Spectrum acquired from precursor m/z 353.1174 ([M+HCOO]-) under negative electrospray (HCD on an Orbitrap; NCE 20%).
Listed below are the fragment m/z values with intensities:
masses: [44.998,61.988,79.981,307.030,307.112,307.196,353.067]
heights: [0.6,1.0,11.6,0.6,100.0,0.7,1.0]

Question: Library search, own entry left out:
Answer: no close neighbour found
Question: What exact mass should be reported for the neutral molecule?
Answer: 308.1195
Question: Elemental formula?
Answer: C15H20N2O3S
Question: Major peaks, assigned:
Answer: 307.112 C15H19N2O3S-; 79.981 H2NO2S-
Question: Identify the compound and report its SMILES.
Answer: Cc1cccc(C2(C(=O)N3CCC(S(N)(=O)=O)C3)CC2)c1
